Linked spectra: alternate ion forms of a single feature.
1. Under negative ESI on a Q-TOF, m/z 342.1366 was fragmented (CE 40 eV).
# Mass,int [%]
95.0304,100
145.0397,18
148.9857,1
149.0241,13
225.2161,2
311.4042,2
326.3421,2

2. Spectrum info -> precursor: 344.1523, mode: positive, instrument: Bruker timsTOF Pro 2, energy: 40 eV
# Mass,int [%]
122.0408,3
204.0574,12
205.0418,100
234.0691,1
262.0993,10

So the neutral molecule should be 343.1439 from 342.1366 as [M-H]-, 343.1450 from 344.1523 as [M+H]+.
Formula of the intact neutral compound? C17H18FN5O2. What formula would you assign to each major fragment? from the [M+H]+ precursor, 262.0993 C13H13FN3O2+, 205.0418 C10H6FN2O2+, 204.0574 C10H7FN3O+. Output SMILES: Cc1nccn1CCCNC(=O)c1nn(-c2ccccc2F)cc1O.
